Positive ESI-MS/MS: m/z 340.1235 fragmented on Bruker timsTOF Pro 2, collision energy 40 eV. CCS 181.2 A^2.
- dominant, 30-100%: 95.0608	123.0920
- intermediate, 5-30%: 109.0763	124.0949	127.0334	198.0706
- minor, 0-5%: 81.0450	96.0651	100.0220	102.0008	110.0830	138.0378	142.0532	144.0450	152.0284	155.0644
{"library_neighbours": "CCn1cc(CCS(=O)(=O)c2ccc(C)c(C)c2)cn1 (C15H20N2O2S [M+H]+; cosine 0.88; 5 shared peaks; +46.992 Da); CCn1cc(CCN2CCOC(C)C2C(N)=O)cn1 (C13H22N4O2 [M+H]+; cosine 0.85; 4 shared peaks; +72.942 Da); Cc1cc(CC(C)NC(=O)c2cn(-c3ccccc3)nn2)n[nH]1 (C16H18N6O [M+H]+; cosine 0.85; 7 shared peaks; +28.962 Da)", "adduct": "[M+H]+", "candidate_formulas": "C17H17N5OS (+2.5 ppm), C16H19ClFN3O2 (+3.7 ppm), C19H15F2N3O (-6.2 ppm), C16H21NO5S (+6.4 ppm); 64 CHNOPSFCl formulas within 10 ppm", "formula": "C17H17N5OS", "smiles": "C(Cc1ccnn1CC)Sc1nnc(-c2c[nH]c3ccccc23)o1"}
